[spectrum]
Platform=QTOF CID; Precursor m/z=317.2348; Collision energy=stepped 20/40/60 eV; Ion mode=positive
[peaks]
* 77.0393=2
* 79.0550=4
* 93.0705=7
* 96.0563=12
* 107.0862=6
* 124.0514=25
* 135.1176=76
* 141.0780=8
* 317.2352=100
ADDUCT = [M+H]+
FORMULA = C18H28N4O
SMILES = CCC(NC(=O)CCc1nnc[nH]1)C12CC3CC(CC(C3)C1)C2
NAME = N-[1-(adamantan-1-yl)propyl]-3-(4H-1,2,4-triazol-3-yl)propanamide
